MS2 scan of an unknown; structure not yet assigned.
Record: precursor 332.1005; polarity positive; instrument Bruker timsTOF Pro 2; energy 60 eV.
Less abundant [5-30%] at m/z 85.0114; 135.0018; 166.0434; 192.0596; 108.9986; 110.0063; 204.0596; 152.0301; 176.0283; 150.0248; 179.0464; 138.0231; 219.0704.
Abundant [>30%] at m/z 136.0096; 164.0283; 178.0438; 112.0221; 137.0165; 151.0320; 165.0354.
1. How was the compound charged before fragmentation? [M+H]+
2. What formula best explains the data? C15H17N5S2
3. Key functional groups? tertiary amine, aniline nitrogen, piperazine, thiophene, thiazole, pyrimidine
4. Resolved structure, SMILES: Cc1ncsc1CN1CCN(c2ncnc3sccc23)CC1
